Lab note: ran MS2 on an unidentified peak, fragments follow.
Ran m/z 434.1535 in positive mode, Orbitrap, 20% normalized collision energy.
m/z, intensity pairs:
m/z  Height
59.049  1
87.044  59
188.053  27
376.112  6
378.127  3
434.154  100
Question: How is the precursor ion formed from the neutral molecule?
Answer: [M+H]+
Question: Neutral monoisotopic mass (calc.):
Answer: 433.1460
Question: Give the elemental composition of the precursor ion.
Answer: C24H24N3O3S+
Question: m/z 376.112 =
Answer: C21H18N3O2S+
Question: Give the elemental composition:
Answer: C24H23N3O3S
Question: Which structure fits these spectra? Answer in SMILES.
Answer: Cc1ccc(-c2csc(Cn3nc(CC4OCCCO4)c4ccccc4c3=O)n2)cc1
Question: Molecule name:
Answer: PHT-7.3
